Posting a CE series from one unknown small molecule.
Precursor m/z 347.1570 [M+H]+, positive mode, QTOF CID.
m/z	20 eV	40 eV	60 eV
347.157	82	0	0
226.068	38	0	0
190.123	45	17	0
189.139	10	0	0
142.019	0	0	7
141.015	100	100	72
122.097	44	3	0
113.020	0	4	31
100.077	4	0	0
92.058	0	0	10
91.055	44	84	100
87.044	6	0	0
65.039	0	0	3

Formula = C19H20F2N2O2
Smiles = CN(Cc1ccccc1)C(=O)CCCNC(=O)c1ccc(F)cc1F
